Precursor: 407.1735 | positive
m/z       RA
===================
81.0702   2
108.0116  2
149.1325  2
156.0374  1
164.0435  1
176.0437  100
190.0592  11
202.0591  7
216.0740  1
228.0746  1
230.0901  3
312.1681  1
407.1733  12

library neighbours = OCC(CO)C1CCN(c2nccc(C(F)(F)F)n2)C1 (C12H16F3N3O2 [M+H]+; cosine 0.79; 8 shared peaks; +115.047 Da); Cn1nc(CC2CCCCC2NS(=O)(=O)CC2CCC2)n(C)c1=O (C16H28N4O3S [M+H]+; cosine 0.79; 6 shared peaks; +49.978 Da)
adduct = [M+H]+
formula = C17H25F3N4O2S
rdbe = 6
name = 1-methanesulfonyl-2-{1-[4-(trifluoromethyl)pyrimidin-2-yl]piperidin-4-yl}azepane
smiles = CS(=O)(=O)N1CCCCCC1C1CCN(c2nccc(C(F)(F)F)n2)CC1
instrument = Bruker timsTOF Pro 2
collision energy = 40 eV
ccs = 184.6
